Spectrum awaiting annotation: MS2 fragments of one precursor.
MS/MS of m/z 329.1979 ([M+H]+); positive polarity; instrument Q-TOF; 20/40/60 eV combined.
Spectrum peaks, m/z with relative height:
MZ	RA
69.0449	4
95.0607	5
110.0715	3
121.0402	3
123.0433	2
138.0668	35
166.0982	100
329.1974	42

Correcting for [M+H]+, the parent compound comes out at 329.1979 - 1.0073 = 328.1906 Da.
Entry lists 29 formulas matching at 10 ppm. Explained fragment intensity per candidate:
C11H24N10S 0.0 ppm, 100%
C15H25FN4O3 -1.4 ppm, 100%
C18H24N4O2 +2.1 ppm, 100%
C16H29N2O3P -2.9 ppm, 100%
C13H25ClN8 +4.7 ppm, 100%
C18H24N4O2 or C11H24N10S? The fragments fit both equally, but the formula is C18H24N4O2 (+2.1 ppm, RDBE 9).
What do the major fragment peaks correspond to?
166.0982 C8H12N3O+, loss of C10H13NO
138.0668 C6H8N3O+, loss of C12H17NO
121.0402 C6H5N2O+, loss of C12H20N2O
95.0607 C5H7N2+, loss of C13H18N2O2
Bond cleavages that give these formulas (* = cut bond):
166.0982 *C(=O)Nc1c(C)nn(CC)c1C
138.0668 *C(=O)Nc1c(C)nn(*)c1C
95.0607 *c1c(C)nn(*)c1C
Everything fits N-(1-ethyl-3,5-dimethyl-1H-pyrazol-4-yl)-N'-(2,4,6-trimethylphenyl)ethanediamide, C18H24N4O2, SMILES CCn1nc(C)c(NC(=O)C(=O)Nc2c(C)cc(C)cc2C)c1C.
